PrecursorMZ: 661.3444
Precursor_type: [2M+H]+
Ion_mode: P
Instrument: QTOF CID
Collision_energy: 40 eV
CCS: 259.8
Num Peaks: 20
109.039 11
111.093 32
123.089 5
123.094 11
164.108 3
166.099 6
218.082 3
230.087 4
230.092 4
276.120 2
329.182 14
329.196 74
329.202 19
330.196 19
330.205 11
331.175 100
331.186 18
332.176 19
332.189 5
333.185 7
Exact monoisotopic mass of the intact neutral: 330.1692. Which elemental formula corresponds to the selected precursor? C34H45N8O6+. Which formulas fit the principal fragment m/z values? 331.175 C17H23N4O3+; 230.092 C12H12N3O2+; 218.082 C12H12NO3+; 123.094 C7H11N2+; 109.039 C5H5N2O+. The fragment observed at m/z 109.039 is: C5H5N2O+. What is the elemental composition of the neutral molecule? C17H22N4O3. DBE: 9. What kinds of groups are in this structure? amide; benzene ring; pyrazole. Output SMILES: CC(C)CNC(=O)COc1ccc(NC(=O)c2cnn(C)c2)cc1.
